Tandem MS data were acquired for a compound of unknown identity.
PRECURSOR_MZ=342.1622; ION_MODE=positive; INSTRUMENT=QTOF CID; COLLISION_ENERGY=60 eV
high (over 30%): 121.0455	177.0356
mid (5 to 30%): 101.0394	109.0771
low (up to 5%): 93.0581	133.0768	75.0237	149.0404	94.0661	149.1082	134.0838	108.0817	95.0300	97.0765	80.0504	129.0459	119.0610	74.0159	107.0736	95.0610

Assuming [M+H]+, what neutral mass results? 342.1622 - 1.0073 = 341.1549 Da.
Got 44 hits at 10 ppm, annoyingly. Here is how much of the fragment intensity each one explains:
C16H21F2N3O3 -0.5 ppm, 100%
C12H20FN9S +0.8 ppm, 100%
C19H20FN3O2 +2.8 ppm, 100%
Fragment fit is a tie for C19H20FN3O2 and C16H21F2N3O3. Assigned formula C19H20FN3O2 (+2.8 ppm, RDBE 11).
Going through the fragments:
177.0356 C10H6FO2+, loss of C9H15N3
149.0404 C9H6FO+, loss of C10H15N3O
121.0455 C8H6F+, loss of C11H15N3O2
What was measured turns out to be Cc1n[nH]c(C)c1C1CCCN1C(=O)c1cc2c(C)ccc(F)c2o1, i.e. C19H20FN3O2.
